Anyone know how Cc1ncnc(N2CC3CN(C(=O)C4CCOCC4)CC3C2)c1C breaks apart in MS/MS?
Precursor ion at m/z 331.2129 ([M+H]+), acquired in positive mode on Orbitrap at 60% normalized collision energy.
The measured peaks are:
strong (>30%): 67.0539 [C5H7+] 109.0757 [C6H9N2+] 219.1606 [C12H19N4+]
medium (5-30%): 43.0177 [C2H3O+] 44.0493 [C2H6N+] 55.0540 [C4H7+] 57.0697 [C4H9+] 85.0645 [C5H9O+] 111.0914 [C6H11N2+] 136.0867 [C7H10N3+] 176.1182 [C10H14N3+] 331.2131 [C18H27N4O2+]
